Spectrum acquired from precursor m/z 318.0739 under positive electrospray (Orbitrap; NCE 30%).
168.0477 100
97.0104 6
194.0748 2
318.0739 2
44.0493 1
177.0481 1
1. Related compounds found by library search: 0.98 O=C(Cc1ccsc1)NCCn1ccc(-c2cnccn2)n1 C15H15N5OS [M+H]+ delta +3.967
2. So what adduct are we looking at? [M+H]+
3. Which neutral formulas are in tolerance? C10H10F3N7S (-1.3 ppm), C9H17FNO8P (-3.0 ppm), C15H15N3OS2 (+3.1 ppm), C14H17ClFNO2S (+4.3 ppm); 36 CHNOPSFCl formulas within 5 ppm
4. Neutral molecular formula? C15H15N3OS2
5. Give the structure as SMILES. O=C(Cc1cccs1)NCCn1ccc(-c2ccsc2)n1
